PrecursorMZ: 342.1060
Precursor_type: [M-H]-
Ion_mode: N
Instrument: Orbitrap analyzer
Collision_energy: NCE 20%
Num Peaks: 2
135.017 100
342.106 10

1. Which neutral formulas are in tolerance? C14H27Cl2NO2S (-2.0 ppm), C15H16F3N3O3 (-3.2 ppm), C10H22FN5O3S2 (-4.5 ppm), C16H20F2NO3P (-4.7 ppm); 37 CHNOPSFCl formulas within 5 ppm
2. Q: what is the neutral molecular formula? C15H16F3N3O3
3. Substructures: amide, methoxy, benzene ring, pyrazole, trifluoromethyl
4. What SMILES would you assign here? COc1cc(OC)cc(C(=O)NCCn2ccc(C(F)(F)F)n2)c1
